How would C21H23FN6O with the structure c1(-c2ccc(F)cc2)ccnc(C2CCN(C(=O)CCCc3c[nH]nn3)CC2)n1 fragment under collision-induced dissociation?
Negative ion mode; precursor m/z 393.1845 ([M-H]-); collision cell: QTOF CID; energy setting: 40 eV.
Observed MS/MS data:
82.0412 = 3
107.0372 = 3
108.0567 = 21
118.0401 = 2
136.0515 = 100
256.1258 = 10
298.1354 = 5
393.1848 = 18
Collision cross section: 193.8
